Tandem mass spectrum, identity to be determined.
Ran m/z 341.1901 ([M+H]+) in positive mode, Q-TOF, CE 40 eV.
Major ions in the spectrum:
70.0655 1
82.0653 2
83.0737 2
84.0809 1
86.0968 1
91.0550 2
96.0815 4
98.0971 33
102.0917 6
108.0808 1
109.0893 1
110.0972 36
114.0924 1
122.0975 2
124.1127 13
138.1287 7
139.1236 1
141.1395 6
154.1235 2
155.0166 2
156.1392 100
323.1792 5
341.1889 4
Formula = C17H28N2O3S
Name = N-{[1-(2-hydroxypropyl)piperidin-4-yl]methyl}-N,3-dimethylbenzene-1-sulfonamide
Smiles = C(C1CCN(CC(C)O)CC1)N(C)S(=O)(=O)c1cccc(C)c1
